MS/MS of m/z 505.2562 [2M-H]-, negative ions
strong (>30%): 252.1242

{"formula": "C13H19NO4", "fragments": "252.1242 C13H18NO4-", "instrument": "Bruker timsTOF Pro 2", "collision_energy": "20/40/60 eV combined", "ccs": "217.4"}
